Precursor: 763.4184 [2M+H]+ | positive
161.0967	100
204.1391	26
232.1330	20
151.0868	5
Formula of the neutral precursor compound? C22H27N3O3. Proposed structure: CC(=O)Nc1ccc(NC(=O)C(C)NC(=O)c2ccc(C(C)(C)C)cc2)cc1. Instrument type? Bruker timsTOF Pro 2. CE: 60 eV. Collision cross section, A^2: 289.4.
